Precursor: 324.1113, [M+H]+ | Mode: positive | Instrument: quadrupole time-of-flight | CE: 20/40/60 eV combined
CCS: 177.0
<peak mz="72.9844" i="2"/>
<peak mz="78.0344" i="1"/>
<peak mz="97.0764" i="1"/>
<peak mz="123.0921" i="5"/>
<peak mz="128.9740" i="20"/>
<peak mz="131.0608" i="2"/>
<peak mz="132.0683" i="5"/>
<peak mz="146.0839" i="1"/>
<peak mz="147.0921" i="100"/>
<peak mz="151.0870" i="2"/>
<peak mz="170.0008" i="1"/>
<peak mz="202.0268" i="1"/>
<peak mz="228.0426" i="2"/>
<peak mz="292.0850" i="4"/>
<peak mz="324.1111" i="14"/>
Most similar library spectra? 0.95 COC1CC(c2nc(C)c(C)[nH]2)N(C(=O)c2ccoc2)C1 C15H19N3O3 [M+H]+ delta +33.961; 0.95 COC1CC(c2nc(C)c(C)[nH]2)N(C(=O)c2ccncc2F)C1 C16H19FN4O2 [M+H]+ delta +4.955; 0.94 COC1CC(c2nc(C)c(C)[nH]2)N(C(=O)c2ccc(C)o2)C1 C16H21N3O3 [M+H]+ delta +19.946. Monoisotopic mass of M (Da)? 323.1037. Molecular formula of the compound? C15H18ClN3O3. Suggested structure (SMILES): COC1CC(c2nc(C)c(C)[nH]2)N(C(=O)c2ccc(Cl)o2)C1. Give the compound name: 2-[(2S,4R)-1-(5-chlorofuran-2-carbonyl)-4-methoxypyrrolidin-2-yl]-4,5-dimethyl-1H-imidazole.
